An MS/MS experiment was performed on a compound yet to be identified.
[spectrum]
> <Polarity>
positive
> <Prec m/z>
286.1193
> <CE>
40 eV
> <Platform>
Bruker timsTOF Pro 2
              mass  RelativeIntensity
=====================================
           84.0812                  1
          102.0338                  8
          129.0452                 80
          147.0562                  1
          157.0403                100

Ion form [M+H]+; neutral M computed as 286.1193 - 1.0073 = 285.1120.
Note: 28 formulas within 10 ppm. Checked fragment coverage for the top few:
C8H15N9OS 0.0 ppm, 100%
C15H15N3O3 +2.4 ppm, 100%
C13H20NO4P -3.4 ppm, 100%
Parsimony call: C15H15N3O3 (+2.4 ppm, RDBE 10) beats C8H15N9OS, which covers the fragments equally but needs more heteroatom kinds.
Fragments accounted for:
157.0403 C9H5N2O+, loss of C6H11NO2
129.0452 C8H5N2+, loss of C7H11NO3
Confirmed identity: 3-methyl-1-(quinoxaline-6-carbonyl)pyrrolidine-3-carboxylic acid, C15H15N3O3, CC1(C(=O)O)CCN(C(=O)c2ccc3nccnc3c2)C1
Some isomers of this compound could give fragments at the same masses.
